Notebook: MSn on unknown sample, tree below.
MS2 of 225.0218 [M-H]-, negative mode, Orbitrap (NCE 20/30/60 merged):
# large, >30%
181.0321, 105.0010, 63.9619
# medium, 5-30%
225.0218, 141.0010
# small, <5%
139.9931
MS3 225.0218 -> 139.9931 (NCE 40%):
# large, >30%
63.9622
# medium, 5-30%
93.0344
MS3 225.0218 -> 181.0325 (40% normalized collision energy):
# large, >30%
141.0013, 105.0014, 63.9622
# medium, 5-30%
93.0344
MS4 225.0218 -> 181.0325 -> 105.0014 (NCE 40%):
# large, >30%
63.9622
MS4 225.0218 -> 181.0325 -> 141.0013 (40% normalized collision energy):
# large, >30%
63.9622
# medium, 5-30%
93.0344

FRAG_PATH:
C10H9O4S- -(C4H5O2)-> C6H4O2S-
C10H9O4S- -(CO2)-> C9H9O2S- -(C6H4)-> C3H5O2S-
C10H9O4S- -(CO2)-> C9H9O2S- -(C3H4)-> C6H5O2S-
Question: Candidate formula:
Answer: C10H10O4S
Question: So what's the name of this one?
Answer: 4-(Cyclopropylsulfonyl)benzoic acid
Question: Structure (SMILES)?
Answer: O=C(O)c1ccc(S(=O)(=O)C2CC2)cc1
